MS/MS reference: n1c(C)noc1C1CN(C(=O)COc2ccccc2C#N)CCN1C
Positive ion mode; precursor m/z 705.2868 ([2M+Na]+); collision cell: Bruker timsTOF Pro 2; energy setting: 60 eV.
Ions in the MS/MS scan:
SMALL PEAKS: m/z 139.0895, 280.1404
MID-SIZE PEAKS: m/z 97.0761, 258.1229
BIG PEAKS: m/z 280.1076
